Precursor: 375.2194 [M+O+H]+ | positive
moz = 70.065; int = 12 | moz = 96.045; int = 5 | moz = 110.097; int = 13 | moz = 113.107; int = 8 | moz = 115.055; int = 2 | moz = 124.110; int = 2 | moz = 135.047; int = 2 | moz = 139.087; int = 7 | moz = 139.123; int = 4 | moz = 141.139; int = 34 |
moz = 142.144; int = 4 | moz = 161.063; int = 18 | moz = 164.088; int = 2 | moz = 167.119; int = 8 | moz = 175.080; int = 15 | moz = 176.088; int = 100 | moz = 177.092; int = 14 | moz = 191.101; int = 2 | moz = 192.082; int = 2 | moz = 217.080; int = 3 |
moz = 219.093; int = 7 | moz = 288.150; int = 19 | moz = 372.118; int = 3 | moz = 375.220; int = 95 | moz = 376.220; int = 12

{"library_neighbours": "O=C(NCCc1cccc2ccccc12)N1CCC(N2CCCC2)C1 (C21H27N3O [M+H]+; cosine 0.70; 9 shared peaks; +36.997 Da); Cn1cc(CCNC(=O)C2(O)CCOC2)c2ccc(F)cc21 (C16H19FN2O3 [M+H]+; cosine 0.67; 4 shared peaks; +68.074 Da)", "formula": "C20H27FN4O", "smiles": "Cn1cc(CCNC(=O)N2CCC(N3CCCC3)C2)c2ccc(F)cc21", "instrument": "Bruker timsTOF Pro 2", "collision_energy": "20/40/60 eV combined", "ccs": "179.1"}
